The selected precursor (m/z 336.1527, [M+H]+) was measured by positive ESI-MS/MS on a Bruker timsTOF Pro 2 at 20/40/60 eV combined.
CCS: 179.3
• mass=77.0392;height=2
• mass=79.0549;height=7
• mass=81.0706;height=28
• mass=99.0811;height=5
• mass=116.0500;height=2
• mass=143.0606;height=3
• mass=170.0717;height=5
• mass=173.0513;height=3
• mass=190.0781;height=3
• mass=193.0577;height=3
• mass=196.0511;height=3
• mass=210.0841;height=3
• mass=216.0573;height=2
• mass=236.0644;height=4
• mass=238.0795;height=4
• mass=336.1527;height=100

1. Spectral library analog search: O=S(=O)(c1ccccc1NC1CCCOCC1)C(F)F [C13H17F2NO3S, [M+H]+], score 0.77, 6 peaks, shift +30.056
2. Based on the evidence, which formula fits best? C17H19F2N3O2
3. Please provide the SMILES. CCC1CCC(C(=O)Nc2cnn(-c3ccccc3)c2C(F)F)O1
